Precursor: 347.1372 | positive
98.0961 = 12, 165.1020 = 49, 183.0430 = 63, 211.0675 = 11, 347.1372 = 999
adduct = [M+H]+
candidate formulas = C14H15FN8O2 (-0.8 ppm), C16H19ClN6O (-2.8 ppm), C18H28Cl2S (+3.0 ppm), C13H27FO5S2 (+4.4 ppm); 41 CHNOPSFCl formulas within 5 ppm
formula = C16H19ClN6O
smiles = CC1CCN(C(=O)CC#N)CC1N(C)c1nc(Cl)nc2[nH]ccc12
instrument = Orbitrap ID-X
collision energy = NCE 20%
